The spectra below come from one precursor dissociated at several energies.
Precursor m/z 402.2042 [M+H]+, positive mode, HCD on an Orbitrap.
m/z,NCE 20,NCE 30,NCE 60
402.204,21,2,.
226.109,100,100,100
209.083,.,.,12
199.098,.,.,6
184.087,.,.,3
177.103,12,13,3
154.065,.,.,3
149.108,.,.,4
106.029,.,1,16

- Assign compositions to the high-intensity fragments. 226.109 C12H12N5+; 209.083 C12H9N4+; 177.103 C10H13N2O+; 106.029 C6H4NO+
- what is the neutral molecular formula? C22H23N7O
- What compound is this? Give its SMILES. Cc1ccc(-c2nn(C(C)(C)CNC(=O)c3ccncc3)c3ncnc(N)c23)cc1
